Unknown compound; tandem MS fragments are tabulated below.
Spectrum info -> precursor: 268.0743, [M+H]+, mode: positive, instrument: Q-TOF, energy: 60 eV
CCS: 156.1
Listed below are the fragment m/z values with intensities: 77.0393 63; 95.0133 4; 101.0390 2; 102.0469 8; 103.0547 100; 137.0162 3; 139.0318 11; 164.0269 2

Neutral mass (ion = [M+H]+): 268.0743 - 1.0073 = 267.0670 Da.
Against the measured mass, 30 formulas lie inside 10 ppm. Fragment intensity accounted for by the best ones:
C13H14ClNO3 +3.0 ppm, 100%
C12H14NO4P +3.7 ppm, 100%
C6H8F3N7O2 -8.0 ppm, 100%
C6H11ClFN7O2 +8.8 ppm, 100%
C7H12F2N5O2P -9.9 ppm, 100%
Peak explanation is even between C13H14ClNO3 and C12H14NO4P. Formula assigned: C13H14ClNO3 (+3.0 ppm, RDBE 7).
Which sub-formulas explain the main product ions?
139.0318 C8H8Cl+, loss of C5H7NO3
103.0547 C8H7+, loss of C5H8ClNO3
102.0469 C8H6+, loss of C5H9ClNO3
95.0133 C5H3O2+, loss of C8H12ClNO
77.0393 C6H5+, loss of C7H10ClNO3; phenyl
Bond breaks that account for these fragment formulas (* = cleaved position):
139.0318 *CCc1ccccc1Cl
103.0547 *CCc1ccccc1*
102.0469 *CCc1ccccc1*
95.0133 *C(=O)C1(C(*)=O)CC1
Conclusion: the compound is O=C(O)C1(C(=O)NCCc2ccccc2Cl)CC1, formula C13H14ClNO3.
